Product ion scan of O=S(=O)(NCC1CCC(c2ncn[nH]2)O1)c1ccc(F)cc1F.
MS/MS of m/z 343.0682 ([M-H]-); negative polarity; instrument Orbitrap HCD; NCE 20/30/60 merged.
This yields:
	77.965 : 12
	93.014 : 9
	94.041 : 15
	95.030 : 12
	108.056 : 80
	113.021 : 52
	118.993 : 7
	135.036 : 7
	158.992 : 24
	171.987 : 31
	174.987 : 15
	176.983 : 17
	189.998 : 6
	191.994 : 51
	206.973 : 15
	234.005 : 37
	247.040 : 9
	259.100 : 9
	323.062 : 28
	343.067 : 100
